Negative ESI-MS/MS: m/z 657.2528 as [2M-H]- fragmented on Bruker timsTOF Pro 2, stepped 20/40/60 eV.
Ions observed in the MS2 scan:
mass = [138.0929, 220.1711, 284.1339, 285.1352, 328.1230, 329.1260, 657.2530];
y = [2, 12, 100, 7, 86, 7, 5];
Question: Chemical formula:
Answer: C15H23NO5S
Question: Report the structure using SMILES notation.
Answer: O=C(O)C1(C(=O)NCC2CCS(=O)(=O)CC2)CC2(CCC2)C1
